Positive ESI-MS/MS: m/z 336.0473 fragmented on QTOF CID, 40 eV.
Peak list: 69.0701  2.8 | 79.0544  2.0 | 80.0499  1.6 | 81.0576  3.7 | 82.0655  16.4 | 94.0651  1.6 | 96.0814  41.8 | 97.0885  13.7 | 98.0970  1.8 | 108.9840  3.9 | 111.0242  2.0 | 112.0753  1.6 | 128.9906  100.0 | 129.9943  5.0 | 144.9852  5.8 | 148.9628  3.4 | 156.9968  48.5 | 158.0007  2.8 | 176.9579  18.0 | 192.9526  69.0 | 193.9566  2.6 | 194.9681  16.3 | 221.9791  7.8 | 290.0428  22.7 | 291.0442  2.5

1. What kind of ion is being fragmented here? [M+H]+
2. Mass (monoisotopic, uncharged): 335.0394
3. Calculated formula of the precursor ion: C13H16ClFNO4S+
4. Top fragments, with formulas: 192.9526 C6H3ClFO2S+, 128.9906 C6H3ClF+, 96.0814 C6H10N+
5. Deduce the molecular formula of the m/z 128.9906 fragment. C6H3ClF+
6. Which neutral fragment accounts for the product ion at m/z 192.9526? C7H13NO2
7. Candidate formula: C13H15ClFNO4S
8. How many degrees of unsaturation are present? 6
9. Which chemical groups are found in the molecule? carboxylic acid, sulfonamide, benzene ring, piperidine, aryl fluoride, aryl chloride
10. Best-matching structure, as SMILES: CC1(C(=O)O)CCCN(S(=O)(=O)c2cc(F)ccc2Cl)C1
